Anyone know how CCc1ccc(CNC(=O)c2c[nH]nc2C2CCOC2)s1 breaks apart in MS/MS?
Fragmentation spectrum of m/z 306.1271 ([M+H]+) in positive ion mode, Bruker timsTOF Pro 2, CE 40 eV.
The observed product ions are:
91.0548 14
97.0113 9
110.0189 7
119.0612 12
125.0425 100
137.0717 4
147.0565 3
165.0668 5
Ion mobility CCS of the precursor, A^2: 175.2
